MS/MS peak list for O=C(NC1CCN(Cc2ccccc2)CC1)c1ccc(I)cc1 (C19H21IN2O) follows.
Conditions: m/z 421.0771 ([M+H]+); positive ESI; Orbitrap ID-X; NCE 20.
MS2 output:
Mz: [82.0651, 84.0807, 91.0542, 172.1123, 174.1280, 230.9311, 314.0044, 421.0777]
abundance: [15, 4, 77, 4, 95, 4, 4, 100]
annotation: ["C5H8N+", "C5H10N+", "C7H7+", "C12H14N+", "C12H16N+", "C7H4IO+", "C12H13INO+", "C19H22IN2O+"]
